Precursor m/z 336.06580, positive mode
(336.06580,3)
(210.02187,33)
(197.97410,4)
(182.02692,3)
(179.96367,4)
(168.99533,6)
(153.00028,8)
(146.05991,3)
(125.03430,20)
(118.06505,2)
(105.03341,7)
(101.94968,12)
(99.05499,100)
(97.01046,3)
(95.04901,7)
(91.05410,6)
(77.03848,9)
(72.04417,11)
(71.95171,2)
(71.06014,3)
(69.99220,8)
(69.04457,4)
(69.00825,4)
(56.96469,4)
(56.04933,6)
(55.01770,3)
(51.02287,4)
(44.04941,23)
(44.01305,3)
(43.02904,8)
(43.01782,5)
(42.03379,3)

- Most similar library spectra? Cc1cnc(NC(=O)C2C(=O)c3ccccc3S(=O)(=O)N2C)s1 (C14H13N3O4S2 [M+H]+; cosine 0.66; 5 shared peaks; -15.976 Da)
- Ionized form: [M+H]+
- Candidate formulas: C20H11F2NS (+1.5 ppm), C11H20ClF2NO2S2 (-2.0 ppm), C14H13N3O5S (+2.8 ppm), C12H15F2N3O2S2 (+3.4 ppm); 47 CHNOPSFCl formulas within 5 ppm
- Formula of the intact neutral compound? C14H13N3O5S
- Structure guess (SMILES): Cc1cc(NC(=O)C2=C(O)c3ccccc3S(=O)(=O)N2C)no1
- Molecule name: isoxicam
- MS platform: Orbitrap ID-X, MSn scans merged into one pseudo-MS2
- Energy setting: merged NCE 20/30/40/60
